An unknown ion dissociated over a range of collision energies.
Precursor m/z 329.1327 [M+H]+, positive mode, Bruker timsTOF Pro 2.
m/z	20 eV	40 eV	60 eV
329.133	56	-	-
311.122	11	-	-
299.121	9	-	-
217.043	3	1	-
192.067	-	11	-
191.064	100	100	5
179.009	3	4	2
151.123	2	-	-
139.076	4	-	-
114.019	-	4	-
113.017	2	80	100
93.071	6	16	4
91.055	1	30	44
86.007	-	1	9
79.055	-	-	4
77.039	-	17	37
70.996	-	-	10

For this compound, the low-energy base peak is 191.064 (C10H11N2S+) and the high-energy base peak is 113.017 (C4H5N2S+).
What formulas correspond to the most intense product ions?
311.122 C18H19N2OS+, 191.064 C10H11N2S+, 113.017 C4H5N2S+, 93.071 C7H9+, 91.055 C7H7+, 77.039 C6H5+
What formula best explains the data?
C18H20N2O2S
Translate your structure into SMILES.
O=C(Nc1nc(Cc2ccccc2)cs1)C1CC12CCOCC2
Title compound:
N-(4-benzyl-1,3-thiazol-2-yl)-6-oxaspiro[2.5]octane-1-carboxamide
